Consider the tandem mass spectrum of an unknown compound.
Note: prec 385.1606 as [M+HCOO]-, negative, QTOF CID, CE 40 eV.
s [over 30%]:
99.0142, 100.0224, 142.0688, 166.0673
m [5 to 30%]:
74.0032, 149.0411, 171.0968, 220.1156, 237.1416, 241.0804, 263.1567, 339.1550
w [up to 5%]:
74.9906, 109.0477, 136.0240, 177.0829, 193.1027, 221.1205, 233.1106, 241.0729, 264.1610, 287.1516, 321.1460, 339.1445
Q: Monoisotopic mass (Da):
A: 340.1621
Q: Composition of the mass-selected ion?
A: C18H26FN2O4S-
Q: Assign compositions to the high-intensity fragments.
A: 166.0673 C9H9FNO-, 142.0688 C7H12NS-, 100.0224 C4H6NS-
Q: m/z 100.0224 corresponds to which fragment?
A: C4H6NS-
Q: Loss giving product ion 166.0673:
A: C9H17NO3S
Q: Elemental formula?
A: C17H25FN2O2S
Q: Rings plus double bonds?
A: 6
Q: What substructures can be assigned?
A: amide; tertiary amine; benzene ring; aryl fluoride
Q: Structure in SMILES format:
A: CC(C)(CNC(=O)CCc1cccc(F)c1)N1CCS(=O)CC1
